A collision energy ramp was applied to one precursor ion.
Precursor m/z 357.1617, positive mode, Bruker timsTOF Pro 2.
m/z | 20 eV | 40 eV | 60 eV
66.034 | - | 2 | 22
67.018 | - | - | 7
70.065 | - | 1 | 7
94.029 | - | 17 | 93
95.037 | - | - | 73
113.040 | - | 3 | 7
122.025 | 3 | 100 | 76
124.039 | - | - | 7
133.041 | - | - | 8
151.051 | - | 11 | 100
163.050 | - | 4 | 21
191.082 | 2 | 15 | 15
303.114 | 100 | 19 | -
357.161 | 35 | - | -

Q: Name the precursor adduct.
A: [M+H]+
Q: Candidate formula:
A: C20H21FN2O3
Q: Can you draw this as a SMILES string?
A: O=C(c1ccnc(OC2CCC2)c1)N1CCC(Oc2cccc(F)c2)C1
